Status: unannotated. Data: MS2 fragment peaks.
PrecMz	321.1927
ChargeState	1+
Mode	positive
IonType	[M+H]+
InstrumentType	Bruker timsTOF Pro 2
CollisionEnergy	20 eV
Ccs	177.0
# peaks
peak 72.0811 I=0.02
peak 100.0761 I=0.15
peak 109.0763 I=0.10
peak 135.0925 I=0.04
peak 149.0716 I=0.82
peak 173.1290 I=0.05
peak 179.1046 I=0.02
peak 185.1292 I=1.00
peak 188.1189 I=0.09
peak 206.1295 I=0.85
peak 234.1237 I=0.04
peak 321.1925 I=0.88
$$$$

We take [M+H]+, so the intact neutral weighs 321.1927 - 1.0073 = 320.1854 Da.
Note: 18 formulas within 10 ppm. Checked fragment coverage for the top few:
C16H24N4O3 +1.8 ppm, 100%
C14H29N2O4P -3.3 ppm, 72%
C10H25N8O2P +5.0 ppm, 74%
C14H21FN8 -5.9 ppm, 61%
C9H21FN10O2 +6.6 ppm, 74%
C16H24N4O3 was retained as the molecular formula: +1.8 ppm, RDBE 7, best fragment agreement.
Subformula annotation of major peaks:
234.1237 C12H16N3O2+, loss of morpholine (C4H9NO)
206.1295 C11H16N3O+, loss of C5H9NO2
188.1189 C11H14N3+, loss of C5H11NO3
185.1292 C9H17N2O2+, loss of C7H8N2O
173.1290 C8H17N2O2+, loss of C8H8N2O
149.0716 C8H9N2O+, loss of C8H16N2O2
135.0925 C8H11N2+, loss of C8H14N2O3
109.0763 C6H9N2+, loss of C10H16N2O3
100.0761 C5H10NO+, loss of C11H15N3O2; methylene-morpholinium
This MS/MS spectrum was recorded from Cc1cccc(NC(=O)CN(C)C(C)C(=O)N2CCOCC2)n1, which has the formula C16H24N4O3.
